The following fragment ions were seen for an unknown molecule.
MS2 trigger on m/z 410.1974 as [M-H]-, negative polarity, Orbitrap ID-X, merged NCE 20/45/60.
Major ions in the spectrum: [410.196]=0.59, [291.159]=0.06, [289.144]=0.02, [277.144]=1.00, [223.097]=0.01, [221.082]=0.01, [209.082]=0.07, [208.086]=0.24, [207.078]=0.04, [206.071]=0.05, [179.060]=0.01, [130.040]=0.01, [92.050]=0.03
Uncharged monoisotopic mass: 411.2059. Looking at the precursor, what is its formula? C25H24N5O-. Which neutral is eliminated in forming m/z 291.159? C7H5NO. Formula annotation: C25H25N5O. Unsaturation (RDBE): 16. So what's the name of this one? N-PHENYL-2-[7-PHENYL-4-(PIPERIDIN-1-YL)-5H-PYRROLO[3,2-D]PYRIMIDIN-5-YL]ACETAMIDE. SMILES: O=C(Cn1cc(-c2ccccc2)c2ncnc(N3CCCCC3)c21)Nc1ccccc1.
